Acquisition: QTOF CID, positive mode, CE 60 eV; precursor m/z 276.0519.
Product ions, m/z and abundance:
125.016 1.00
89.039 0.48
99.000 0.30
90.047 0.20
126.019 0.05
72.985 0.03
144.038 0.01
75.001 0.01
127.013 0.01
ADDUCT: [M+H]+
NEUTRAL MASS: 275.0437
FORMULA: C11H9ClF3N3
FRAGMENTS: 125.016 C7H6Cl+; 89.039 C7H5+
RDBE: 7
SMILES: FC(F)(F)c1c[nH]c(NCc2ccccc2Cl)n1
